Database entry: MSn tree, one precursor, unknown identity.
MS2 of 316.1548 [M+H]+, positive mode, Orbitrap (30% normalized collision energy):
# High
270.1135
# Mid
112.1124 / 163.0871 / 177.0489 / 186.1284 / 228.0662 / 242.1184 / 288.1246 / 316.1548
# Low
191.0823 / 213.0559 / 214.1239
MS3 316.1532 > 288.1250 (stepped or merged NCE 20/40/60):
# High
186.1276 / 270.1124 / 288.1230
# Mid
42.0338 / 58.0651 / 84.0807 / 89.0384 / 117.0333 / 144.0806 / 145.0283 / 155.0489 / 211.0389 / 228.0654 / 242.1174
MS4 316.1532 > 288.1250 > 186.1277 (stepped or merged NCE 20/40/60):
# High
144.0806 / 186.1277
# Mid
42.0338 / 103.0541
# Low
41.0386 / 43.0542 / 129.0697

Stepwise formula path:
C18H22NO4+ -(C2H4)-> C16H18NO4+ -(C3H2O4)-> C13H16N+
Formula: C18H21NO4
Smiles: c1(=O)c(-c2ccccc2)c(O)c(C(=O)OCC)c(C)n1CCC
